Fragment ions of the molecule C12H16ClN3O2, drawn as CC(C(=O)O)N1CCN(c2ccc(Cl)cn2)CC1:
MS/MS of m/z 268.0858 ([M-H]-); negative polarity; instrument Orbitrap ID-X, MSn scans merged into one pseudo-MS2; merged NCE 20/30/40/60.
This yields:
-----
268.0850;100 = C12H15ClN3O2-
224.0954;23 = C11H15ClN3-
196.0640;14 = C9H11ClN3-
127.0066;10 = C5H4ClN2-
73.0082;3
70.0658;3 = C4H8N-
153.0219;3 = C7H6ClN2-
-----
